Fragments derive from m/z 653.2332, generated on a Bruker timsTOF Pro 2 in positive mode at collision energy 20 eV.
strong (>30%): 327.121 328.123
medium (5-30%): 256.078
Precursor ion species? [2M+H]+
Which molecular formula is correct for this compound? C15H14N6O3
